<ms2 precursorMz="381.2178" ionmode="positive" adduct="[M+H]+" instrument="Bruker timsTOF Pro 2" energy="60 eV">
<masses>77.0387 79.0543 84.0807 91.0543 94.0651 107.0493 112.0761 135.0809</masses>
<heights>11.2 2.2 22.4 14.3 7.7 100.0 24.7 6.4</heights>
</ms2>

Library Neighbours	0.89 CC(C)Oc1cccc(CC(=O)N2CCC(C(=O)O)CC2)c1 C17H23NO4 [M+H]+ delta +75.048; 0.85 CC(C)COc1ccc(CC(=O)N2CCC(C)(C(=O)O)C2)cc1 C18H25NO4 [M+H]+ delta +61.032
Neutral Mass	380.2100
Formula	C23H28N2O3
Groups	amide, benzene ring, piperidine
Smiles	c1cc(OCC)ccc1CC(=O)N1CCC(C(=O)NCc2ccccc2)CC1
